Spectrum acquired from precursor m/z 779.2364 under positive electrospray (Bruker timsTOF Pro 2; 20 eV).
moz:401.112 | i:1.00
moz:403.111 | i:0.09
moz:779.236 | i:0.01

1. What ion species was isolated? [2M+Na]+
2. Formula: C16H21F3N2O3S
